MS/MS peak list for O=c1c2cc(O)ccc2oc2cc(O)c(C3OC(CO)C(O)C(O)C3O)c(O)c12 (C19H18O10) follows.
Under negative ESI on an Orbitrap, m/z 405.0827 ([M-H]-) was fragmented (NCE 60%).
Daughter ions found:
**DOMINANT [over 30%]** 257.044 [C14H9O5-],285.039 [C15H9O6-]
**INTERMEDIATE [5 to 30%]** 213.055 [C13H9O3-],243.029 [C13H7O5-],255.029 [C14H7O5-],256.037 [C14H8O5-],269.044 [C15H9O5-],297.039 [C16H9O6-],315.050 [C16H11O7-]
**MINOR [up to 5%]** 211.039 [C13H7O3-],227.034 [C13H7O4-],228.042 [C13H8O4-],241.049 [C14H9O4-],267.029 [C15H7O5-],283.024 [C15H7O6-],288.027
